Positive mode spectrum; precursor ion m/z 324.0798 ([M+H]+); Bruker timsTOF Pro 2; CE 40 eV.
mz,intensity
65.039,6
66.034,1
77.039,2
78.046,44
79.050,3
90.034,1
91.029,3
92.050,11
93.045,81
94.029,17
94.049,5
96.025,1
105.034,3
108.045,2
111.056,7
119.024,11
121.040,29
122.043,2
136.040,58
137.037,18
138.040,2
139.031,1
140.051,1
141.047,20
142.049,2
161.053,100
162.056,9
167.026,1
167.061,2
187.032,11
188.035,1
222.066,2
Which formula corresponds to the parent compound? C14H11F2N3O4
Tentative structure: O=C(Cc1ccccc1[N+](=O)[O-])Nc1ncccc1OC(F)F
